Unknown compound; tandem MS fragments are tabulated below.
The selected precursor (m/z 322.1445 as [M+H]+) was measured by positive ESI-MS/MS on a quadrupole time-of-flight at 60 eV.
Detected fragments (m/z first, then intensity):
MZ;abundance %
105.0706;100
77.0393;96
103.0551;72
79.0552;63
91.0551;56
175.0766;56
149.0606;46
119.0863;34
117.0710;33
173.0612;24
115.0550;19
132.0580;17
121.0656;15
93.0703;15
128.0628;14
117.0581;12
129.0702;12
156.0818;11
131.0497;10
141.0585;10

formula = C20H19NO3
smiles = c1(=O)cc(C(=O)Nc2c(C)cccc2C)oc2cc(C)cc(C)c12
name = N-(2,6-dimethylphenyl)-5,7-dimethyl-4-oxo-4H-chromene-2-carboxamide
